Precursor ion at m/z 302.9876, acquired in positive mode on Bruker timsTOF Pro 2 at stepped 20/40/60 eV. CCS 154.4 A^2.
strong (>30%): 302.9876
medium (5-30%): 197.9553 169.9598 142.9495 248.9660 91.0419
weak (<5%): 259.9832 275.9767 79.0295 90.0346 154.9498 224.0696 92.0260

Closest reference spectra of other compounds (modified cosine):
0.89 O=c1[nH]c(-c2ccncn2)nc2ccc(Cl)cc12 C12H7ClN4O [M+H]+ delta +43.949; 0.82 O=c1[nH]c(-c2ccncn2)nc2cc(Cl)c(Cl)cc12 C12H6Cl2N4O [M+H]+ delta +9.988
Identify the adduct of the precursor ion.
[M+H]+
Molecular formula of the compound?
C12H7BrN4O
Write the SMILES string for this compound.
O=c1[nH]c(-c2ccncn2)nc2ccc(Br)cc12
